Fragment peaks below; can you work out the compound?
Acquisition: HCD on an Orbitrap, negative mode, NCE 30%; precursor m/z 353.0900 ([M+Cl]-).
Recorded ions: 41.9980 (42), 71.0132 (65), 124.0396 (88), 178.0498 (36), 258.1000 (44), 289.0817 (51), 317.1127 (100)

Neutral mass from [M+Cl]-: 353.0900 - 34.9694 = 318.1206 Da.
Even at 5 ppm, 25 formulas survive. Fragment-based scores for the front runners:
C10H19N6O4P +0.2 ppm, 100%
C9H15FN8O4 +1.8 ppm, 100%
C14H20F2N2O2S -2.4 ppm, 100%
C16H18N2O5 -3.1 ppm, 100%
Tie-break: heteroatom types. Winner C16H18N2O5 (-3.1 ppm, RDBE 9); runner-up C10H19N6O4P needs more element kinds.
Assign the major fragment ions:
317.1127 C16H17N2O5-, loss of hydrogen chloride (ClH)
289.0817 C14H13N2O5-, loss of C2H5Cl
258.1000 C14H14N2O3-, loss of C2H4ClO2
178.0498 C9H8NO3-, loss of C7H10ClNO2
41.9980 CNO-, loss of C15H18ClNO4; cyanate
Correct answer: COc1cc(C(=O)Nc2onc3c2CCC3)cc(OC)c1OC with formula C16H18N2O5
